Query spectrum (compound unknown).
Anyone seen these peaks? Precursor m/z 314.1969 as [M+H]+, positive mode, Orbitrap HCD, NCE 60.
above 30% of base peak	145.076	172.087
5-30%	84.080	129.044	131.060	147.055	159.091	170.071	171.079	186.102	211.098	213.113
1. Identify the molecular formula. C17H23N5O
2. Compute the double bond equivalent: 9
3. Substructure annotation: tertiary amine; benzene ring; piperazine; morpholine
4. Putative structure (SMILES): CN1CCN(c2nc3ccccc3nc2N2CCOCC2)CC1
5. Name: 2-(4-methylpiperazin-1-yl)-3-(morpholin-4-yl)quinoxaline
